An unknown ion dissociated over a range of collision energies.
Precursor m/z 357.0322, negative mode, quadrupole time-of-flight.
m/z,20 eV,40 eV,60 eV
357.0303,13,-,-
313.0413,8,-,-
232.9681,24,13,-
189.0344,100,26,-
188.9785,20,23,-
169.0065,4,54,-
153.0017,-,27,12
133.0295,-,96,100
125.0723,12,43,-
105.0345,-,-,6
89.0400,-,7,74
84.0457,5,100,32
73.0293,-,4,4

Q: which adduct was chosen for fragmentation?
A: [M-H]-
Q: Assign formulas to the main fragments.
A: 232.9681 C8H6ClO4S-; 188.9785 C7H6ClO2S-; 169.0065 C8H6ClO2-; 153.0017 C7H5O2S-; 133.0295 C8H5O2-; 125.0723 C6H9N2O-; 89.0400 C7H5-; 84.0457 C4H6NO-
Q: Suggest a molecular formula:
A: C14H15ClN2O5S
Q: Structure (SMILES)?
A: CCc1onc(C)c1NS(=O)(=O)c1cc(Cl)cc(C(=O)O)c1C
